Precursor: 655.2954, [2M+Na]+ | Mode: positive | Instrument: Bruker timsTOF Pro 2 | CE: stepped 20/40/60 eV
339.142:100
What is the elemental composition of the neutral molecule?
C16H20N4O3
